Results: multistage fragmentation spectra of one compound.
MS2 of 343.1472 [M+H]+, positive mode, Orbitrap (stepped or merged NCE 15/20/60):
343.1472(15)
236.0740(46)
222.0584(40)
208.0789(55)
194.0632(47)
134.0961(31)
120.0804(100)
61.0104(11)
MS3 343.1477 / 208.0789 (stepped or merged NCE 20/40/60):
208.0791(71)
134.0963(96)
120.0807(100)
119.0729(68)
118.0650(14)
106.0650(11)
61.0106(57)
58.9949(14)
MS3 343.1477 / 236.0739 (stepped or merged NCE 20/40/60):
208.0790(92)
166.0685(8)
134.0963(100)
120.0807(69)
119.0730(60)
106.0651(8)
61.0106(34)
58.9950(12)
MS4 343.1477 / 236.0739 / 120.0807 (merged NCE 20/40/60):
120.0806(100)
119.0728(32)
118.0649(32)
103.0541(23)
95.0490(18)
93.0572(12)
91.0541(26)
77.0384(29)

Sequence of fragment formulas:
C19H23N2O2S+, minus C8H9NO gives C11H14NOS+
C19H23N2O2S+, minus C7H9N gives C12H14NO2S+, minus C4H4O2S gives C8H10N+
Provide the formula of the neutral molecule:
C19H22N2O2S
Annotation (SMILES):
CCc1ccccc1NC(=O)CSCC(=O)Nc1ccc(C)cc1
